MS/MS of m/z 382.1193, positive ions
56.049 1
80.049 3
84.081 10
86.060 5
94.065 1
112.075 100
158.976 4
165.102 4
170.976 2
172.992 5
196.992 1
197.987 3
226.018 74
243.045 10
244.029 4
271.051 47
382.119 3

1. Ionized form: [M+H]+
2. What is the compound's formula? C17H21Cl2N5O
3. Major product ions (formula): 271.051 C11H13Cl2N4+; 172.992 C8H7Cl2+; 158.976 C7H5Cl2+; 112.075 C6H10NO+; 86.060 C4H8NO+; 84.081 C5H10N+; 80.049 C5H6N+
4. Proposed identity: N-({1-[2-(2,5-dichlorophenyl)ethyl]-1H-1,2,3-triazol-4-yl}methyl)piperidine-4-carboxamide
5. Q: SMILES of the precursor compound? O=C(NCc1cn(CCc2cc(Cl)ccc2Cl)nn1)C1CCNCC1
6. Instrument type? Orbitrap ID-X
7. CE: NCE 30%
